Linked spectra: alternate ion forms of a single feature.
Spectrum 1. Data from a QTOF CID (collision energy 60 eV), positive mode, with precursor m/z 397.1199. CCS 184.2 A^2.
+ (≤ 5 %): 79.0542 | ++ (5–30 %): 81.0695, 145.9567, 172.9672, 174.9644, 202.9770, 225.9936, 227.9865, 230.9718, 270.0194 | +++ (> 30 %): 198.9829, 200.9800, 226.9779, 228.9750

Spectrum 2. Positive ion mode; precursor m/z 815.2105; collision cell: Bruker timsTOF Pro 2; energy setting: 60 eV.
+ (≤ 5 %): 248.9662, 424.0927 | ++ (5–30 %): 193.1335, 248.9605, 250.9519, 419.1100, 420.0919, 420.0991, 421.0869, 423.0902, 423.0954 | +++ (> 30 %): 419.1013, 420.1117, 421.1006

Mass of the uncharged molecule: 396.1126 from 397.1199 as [M+H]+; 396.1106 from 815.2105 as [2M+Na]+.
Molecular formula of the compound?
C18H22Cl2N4O2
Fragmentation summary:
from the [2M+Na]+ precursor, 419.1013 C18H22Cl2N4NaO2+; 193.1335 C11H17N2O+
What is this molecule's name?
2-{6,8-dichloroimidazo[1,2-a]pyridin-2-yl}-1-{3-oxa-7,10-diazaspiro[5.6]dodecan-7-yl}ethan-1-one
Structure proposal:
O=C(Cc1cn2cc(Cl)cc(Cl)c2n1)N1CCNCCC12CCOCC2
